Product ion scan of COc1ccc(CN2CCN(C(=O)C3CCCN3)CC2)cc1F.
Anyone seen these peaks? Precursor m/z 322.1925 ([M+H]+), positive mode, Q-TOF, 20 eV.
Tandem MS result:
| m/z | rel. int. | ion |
|---|---|---|
| 70.067 | 43 | C4H8N+ |
| 139.056 | 759 | C8H8FO+ |
| 182.130 | 28 |  |
| 208.114 | 279 | C12H15FNO+ |
| 225.141 | 368 | C12H18FN2O+ |
| 290.167 | 23 | C16H21FN3O+ |
| 322.194 | 999 | C17H25FN3O2+ |
